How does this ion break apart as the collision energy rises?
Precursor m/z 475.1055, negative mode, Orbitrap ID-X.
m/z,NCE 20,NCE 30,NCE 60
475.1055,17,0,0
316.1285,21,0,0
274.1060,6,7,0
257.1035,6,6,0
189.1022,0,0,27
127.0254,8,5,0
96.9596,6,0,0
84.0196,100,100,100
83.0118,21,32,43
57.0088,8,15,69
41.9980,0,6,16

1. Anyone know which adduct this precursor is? [M-H]-
2. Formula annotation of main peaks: 316.1285 C14H16N6O3-, 41.9980 CNO-
3. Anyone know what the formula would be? C21H22Cl2N6O3
4. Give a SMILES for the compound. CCN(CC)c1ccc(C=NNC(=O)c2nonc2N)c(OCc2ccc(Cl)cc2Cl)c1
